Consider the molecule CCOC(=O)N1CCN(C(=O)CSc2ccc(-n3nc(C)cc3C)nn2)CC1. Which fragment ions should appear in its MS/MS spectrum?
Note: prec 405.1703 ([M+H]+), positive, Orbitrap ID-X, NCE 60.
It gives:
95.9903 3 C4H2NS+
97.0760 15 C5H9N2+
113.0293 2 C5H7NS+
147.0917 2
158.0712 3 C9H8N3+
175.0981 4 C9H11N4+
191.0497 3
191.0640 6
192.0590 14 C9H10N3S+
219.0701 100 C10H11N4S+
247.0650 15 C11H11N4OS+
